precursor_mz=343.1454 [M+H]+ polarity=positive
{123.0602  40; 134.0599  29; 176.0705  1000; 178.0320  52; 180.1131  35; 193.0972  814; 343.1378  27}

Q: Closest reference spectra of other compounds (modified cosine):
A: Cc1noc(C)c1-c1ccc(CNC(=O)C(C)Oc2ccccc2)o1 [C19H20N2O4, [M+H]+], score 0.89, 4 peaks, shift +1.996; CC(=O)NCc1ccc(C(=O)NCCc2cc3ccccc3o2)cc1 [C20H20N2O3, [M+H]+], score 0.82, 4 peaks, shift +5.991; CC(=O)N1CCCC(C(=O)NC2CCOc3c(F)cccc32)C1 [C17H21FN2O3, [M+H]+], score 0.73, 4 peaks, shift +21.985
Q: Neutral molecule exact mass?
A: 342.1380
Q: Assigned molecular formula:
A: C19H19FN2O3
Q: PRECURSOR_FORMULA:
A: C19H20FN2O3+
Q: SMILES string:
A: Cc1noc(C)c1-c1ccc(CNC(=O)CCc2ccccc2F)o1
Q: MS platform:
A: Orbitrap ID-X
Q: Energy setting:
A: 20% (normalized)
